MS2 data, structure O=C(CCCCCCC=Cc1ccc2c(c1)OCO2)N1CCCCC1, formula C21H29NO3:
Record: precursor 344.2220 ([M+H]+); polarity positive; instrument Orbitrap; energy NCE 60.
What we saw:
>30%:
135.0439
5-30%:
69.0696,86.0962,112.0755,79.0540,84.0805,131.0490
<5%:
140.1070,103.0540,77.0384,41.0385,98.0962,95.0489,105.0333
